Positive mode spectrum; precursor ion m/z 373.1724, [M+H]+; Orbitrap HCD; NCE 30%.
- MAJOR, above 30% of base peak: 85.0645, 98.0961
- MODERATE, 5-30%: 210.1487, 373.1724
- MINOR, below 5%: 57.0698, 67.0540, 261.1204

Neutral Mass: 372.1661
Precursor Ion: C18H24F3N2O3+
Fragments: 210.1487 C12H20NO2+, 98.0961 C6H12N+, 85.0645 C5H9O+
Formula: C18H23F3N2O3
Rdbe: 7
Groups: amide, pyridine, piperidine, trifluoromethyl
Smiles: O=C(C1CCCCO1)N1CCC(COc2cccc(C(F)(F)F)n2)CC1
